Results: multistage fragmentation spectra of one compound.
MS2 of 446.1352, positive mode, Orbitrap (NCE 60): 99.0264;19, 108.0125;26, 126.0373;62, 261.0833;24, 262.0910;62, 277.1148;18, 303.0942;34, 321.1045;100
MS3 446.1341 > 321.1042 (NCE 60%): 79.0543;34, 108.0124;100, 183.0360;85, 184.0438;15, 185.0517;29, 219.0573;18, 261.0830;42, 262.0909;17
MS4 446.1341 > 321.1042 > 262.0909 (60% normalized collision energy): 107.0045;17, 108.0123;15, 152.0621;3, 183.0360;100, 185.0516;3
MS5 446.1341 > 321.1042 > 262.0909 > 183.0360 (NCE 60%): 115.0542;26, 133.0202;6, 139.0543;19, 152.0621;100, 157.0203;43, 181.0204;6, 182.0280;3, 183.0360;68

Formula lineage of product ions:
C26H25NO2PS+ -(C6H7NS)-> C20H18O2P+ -(C2H3O2)-> C18H15P+ -(C6H7)-> C12H8P+
adduct: [M]+
formula: C26H25NO2PS+
smiles: Cc1ncsc1CCOC(=O)C[P+](c1ccccc1)(c1ccccc1)c1ccccc1
